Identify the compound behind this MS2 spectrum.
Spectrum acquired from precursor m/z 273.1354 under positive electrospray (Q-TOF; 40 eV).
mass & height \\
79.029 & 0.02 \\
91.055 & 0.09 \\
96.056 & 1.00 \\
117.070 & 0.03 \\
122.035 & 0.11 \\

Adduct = [M+H]+
Formula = C14H16N4O2
Groups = alcohol; urea; benzene ring
Smiles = O=C(Nc1cccnn1)NC(CO)Cc1ccccc1
